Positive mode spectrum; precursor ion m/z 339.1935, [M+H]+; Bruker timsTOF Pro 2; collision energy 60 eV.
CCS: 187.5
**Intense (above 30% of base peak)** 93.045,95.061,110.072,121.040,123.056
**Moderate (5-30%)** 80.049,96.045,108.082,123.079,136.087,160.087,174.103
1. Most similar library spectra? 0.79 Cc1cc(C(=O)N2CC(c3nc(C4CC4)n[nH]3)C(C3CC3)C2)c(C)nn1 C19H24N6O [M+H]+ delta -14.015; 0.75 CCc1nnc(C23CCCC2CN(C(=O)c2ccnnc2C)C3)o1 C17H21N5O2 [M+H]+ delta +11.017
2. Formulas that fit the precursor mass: C18H22N6O (+2.1 ppm), C12H24F2N6O3 (-4.6 ppm), C20H28F2S (-5.2 ppm), C16H32FO2PS (+5.2 ppm); 35 CHNOPSFCl formulas within 10 ppm
3. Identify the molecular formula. C18H22N6O
4. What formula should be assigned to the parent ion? C18H23N6O+
5. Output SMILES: Cc1nnccc1C(=O)N1CC(c2nc(C3CC3)n[nH]2)C(C2CC2)C1
